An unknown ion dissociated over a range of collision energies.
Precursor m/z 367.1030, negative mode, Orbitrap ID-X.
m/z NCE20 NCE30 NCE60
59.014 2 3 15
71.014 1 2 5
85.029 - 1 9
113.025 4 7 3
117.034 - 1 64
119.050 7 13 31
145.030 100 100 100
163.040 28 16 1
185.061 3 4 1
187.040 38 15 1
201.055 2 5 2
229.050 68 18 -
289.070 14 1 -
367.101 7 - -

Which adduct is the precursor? [M-H]-
Predicted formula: C17H20O9
Please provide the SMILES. OC1C(CO)OC(O)C(OC(=O)C=Cc2ccc(O)cc2)C1OC(C)=O
